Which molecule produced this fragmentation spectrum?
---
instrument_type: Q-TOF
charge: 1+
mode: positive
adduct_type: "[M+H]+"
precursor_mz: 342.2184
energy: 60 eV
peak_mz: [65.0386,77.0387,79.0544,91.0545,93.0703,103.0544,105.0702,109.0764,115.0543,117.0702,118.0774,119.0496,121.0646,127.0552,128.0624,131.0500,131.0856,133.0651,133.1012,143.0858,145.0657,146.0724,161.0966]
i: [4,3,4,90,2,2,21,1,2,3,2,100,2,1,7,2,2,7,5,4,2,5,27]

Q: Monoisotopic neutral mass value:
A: 341.2103
Q: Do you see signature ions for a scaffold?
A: 91.0545 = benzyl/tropylium
Q: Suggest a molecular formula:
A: C20H27N3O2
Q: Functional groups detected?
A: secondary amine; benzene ring; imidazole
Q: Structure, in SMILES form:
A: CCn1ccnc1C1OCCC1NCc1cccc2c1OC(C)(C)C2
